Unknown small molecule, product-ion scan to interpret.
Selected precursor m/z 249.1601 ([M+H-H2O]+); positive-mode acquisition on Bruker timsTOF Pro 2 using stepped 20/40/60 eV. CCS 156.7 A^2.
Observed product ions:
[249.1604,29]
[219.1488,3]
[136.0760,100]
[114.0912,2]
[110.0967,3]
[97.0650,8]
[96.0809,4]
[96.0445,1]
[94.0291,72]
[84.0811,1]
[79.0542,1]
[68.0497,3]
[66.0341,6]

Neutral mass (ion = [M+H-H2O]+): 249.1601 + 17.0033 = 266.1634 Da.
The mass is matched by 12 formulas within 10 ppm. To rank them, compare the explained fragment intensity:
C14H22N2O3 +1.3 ppm, 98%
C7H19FN8O2 +7.1 ppm, 62%
C8H23N6O2P +5.2 ppm, 15%
Fragment-based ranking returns C14H22N2O3; error = +1.3 ppm, RDBE = 5.
Here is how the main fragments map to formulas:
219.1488 C13H19N2O+, loss of formaldehyde (CH2O)
136.0760 C8H10NO+, loss of C6H11NO
97.0650 C6H9O+, loss of C8H12N2O
96.0809 C6H10N+, loss of C8H11NO2
94.0291 C5H4NO+, loss of C9H17NO
66.0341 C4H4N+, loss of C10H17NO2
In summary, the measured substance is CC(C)n1cccc1C(=O)NCC1(O)CCOCC1, of composition C14H22N2O3.
